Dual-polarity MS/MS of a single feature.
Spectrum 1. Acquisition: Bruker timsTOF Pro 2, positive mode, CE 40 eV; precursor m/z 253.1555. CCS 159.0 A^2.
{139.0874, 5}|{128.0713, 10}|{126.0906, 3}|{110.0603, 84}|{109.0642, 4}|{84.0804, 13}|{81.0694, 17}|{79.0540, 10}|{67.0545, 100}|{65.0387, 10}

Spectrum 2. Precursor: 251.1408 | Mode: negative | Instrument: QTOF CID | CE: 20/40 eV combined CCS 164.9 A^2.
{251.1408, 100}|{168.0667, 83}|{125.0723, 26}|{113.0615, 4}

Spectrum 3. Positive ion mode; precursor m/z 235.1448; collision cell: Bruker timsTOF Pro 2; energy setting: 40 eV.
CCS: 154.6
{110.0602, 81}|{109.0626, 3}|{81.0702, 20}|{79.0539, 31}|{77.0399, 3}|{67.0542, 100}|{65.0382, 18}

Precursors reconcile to 252.1482 from 253.1555 as [M+H]+; 252.1481 from 251.1408 as [M-H]-; 252.1481 from 235.1448 as [M+H-H2O]+.
1. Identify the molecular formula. C13H20N2O3
2. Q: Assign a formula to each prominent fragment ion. from the [M-H]- precursor, 168.0667 C8H10NO3-, 125.0723 C6H9N2O-, 113.0615 C6H9O2-
3. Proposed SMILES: C(=O)(NCC(C(=O)O)C1CCC1)N1CC2CC1C2
